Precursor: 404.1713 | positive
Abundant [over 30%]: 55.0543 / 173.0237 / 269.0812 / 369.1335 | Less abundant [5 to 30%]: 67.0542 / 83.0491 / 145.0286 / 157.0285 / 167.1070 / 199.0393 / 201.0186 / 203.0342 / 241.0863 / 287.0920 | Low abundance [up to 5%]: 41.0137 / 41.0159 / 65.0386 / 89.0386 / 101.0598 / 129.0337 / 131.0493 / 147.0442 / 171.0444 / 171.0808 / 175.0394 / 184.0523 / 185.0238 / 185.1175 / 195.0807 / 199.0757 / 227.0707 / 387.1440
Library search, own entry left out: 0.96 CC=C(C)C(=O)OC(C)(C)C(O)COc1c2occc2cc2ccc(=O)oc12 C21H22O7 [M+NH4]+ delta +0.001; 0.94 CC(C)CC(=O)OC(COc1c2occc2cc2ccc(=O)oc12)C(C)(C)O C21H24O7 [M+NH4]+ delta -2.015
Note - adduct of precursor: [M+NH4]+
State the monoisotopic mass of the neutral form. 386.1366
Which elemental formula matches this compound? C21H22O7
2D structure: CC=C(C)C(=O)OC(COc1c2occc2cc2ccc(=O)oc12)C(C)(C)O
Name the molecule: Tomasin
MS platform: Orbitrap ID-X
Energy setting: NCE 15/20/60 merged
